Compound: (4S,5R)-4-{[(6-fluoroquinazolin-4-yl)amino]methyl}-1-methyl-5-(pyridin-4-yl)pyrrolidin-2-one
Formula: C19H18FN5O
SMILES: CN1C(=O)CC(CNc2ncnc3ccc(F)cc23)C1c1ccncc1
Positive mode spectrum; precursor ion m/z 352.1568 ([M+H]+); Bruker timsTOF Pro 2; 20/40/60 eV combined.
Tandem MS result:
big peaks (30-100%): m/z 352.158
mid-size peaks (5-30%): m/z 335.131 / 189.103 / 186.060 / 176.063 / 164.063 / 130.066 / 117.058
Collision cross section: 182.4
